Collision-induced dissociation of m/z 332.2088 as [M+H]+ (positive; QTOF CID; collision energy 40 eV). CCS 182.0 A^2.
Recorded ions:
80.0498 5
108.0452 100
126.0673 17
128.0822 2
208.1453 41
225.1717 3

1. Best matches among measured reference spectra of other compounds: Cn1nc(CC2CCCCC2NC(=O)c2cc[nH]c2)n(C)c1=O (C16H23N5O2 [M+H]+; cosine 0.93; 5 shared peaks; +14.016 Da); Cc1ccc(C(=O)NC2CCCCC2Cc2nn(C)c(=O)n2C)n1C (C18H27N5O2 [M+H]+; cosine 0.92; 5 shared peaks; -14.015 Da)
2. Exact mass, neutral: 331.2008
3. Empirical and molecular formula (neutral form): C17H25N5O2
4. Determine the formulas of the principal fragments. 225.1717 C11H21N4O+, 208.1453 C11H18N3O+, 126.0673 C5H8N3O+, 108.0452 C6H6NO+, 80.0498 C5H6N+
5. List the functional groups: amide
6. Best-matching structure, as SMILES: Cc1c[nH]cc1C(=O)NC1CCCCC1Cc1nn(C)c(=O)n1C
